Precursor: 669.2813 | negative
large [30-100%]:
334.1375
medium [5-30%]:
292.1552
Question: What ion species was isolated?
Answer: [2M-H]-
Question: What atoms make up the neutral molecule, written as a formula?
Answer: C17H19F2N3O2
Question: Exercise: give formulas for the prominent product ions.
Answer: 334.1375 C17H18F2N3O2-
Question: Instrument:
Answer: Bruker timsTOF Pro 2
Question: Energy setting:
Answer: 20 eV
Question: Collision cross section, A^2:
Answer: 256.9
